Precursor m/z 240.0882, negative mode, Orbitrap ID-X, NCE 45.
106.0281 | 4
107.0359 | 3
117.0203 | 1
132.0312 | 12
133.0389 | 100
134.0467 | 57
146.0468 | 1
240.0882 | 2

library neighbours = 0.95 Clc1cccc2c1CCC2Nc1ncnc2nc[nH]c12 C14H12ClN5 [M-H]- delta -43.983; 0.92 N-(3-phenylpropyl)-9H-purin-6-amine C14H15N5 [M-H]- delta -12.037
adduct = [M-H]-
formula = C12H11N5O
precursor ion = C12H10N5O-
fragments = 134.0467 C5H4N5-; 133.0389 C5H3N5-; 132.0312 C5H2N5-
class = Purines and purine derivatives
smiles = Oc1cccc(CNc2ncnc3nc[nH]c23)c1
